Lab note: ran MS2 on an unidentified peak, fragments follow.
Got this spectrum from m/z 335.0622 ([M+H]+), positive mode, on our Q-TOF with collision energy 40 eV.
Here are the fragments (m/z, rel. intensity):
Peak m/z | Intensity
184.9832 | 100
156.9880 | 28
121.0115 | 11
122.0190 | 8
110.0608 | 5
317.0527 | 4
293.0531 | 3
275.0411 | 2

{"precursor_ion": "C16H16ClN2O2S+", "fragments": "184.9832 C8H6ClOS+; 156.9880 C7H6ClS+; 121.0115 C7H5S+", "formula": "C16H15ClN2O2S", "rdbe": "10", "name": "2-chloro-N-(3-acetamidophenyl)-5-(methylsulfanyl)benzamide", "smiles": "CSc1ccc(Cl)c(C(=O)Nc2cccc(NC(C)=O)c2)c1"}
